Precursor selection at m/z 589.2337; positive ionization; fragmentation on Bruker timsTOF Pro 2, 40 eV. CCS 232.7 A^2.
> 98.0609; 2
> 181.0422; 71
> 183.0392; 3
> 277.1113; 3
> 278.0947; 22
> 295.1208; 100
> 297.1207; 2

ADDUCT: [2M+H]+
FORMULA: C15H19ClN2O2
PRECURSOR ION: C30H39Cl2N4O4+
FRAGMENTS: 295.1208 C15H20ClN2O2+, 278.0947 C15H17ClNO2+, 181.0422 C10H10ClO+
SMILES: CC(C)c1ccc(C(=O)NC2CCC(=O)NC2)cc1Cl
